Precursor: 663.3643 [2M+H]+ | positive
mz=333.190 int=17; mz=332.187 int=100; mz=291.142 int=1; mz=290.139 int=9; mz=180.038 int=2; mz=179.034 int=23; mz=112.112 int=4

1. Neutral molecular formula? C19H25NO4
2. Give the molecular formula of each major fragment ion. 332.187 C19H26NO4+; 290.139 C16H20NO4+; 179.034 C9H7O4+; 112.112 C7H14N+
3. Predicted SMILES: C=CCC1N(C(=O)c2cccc(OCC(=O)O)c2)CCCC1(C)C
4. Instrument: Bruker timsTOF Pro 2
5. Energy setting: 20/40/60 eV combined
6. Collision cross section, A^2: 246.2
